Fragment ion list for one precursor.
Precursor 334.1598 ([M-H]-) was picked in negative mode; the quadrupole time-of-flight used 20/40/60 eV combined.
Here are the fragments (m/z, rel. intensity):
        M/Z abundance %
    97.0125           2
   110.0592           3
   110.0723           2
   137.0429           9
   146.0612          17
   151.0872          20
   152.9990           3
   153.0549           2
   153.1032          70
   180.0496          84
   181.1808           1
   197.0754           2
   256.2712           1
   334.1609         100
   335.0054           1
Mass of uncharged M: 335.1667
Can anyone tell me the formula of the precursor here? C17H24N3O2S-
Annotate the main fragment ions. 180.0496 C9H10NOS-; 153.1032 C8H13N2O-; 151.0872 C8H11N2O-
Fragment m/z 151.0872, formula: C8H11N2O-
The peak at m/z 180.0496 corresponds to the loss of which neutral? C8H14N2O
So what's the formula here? C17H25N3O2S
Total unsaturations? 7
Q: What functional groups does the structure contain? lactam, urea, piperidine, thiophene
Give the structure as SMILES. CCC(NC(=O)N1CCCC2C(=O)N(C)CC21)c1csc(C)c1
Title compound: (4aR,7aS)-6-methyl-N-[1-(5-methylthiophen-3-yl)propyl]-5-oxo-octahydro-1H-pyrrolo[3,4-b]pyridine-1-carboxamide
